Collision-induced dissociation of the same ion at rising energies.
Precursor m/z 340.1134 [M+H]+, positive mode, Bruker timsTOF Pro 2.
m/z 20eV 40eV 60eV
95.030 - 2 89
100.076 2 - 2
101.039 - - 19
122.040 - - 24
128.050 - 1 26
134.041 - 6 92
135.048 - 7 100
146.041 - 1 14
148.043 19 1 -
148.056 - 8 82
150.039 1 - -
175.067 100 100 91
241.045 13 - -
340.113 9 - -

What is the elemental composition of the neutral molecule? C15H18FN3O3S. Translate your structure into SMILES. CCNC(=O)CCS(=O)(=O)Cc1ccn(-c2cccc(F)c2)n1. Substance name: N-ethyl-3-{[1-(3-fluorophenyl)-1H-pyrazol-3-yl]methanesulfonyl}propanamide.
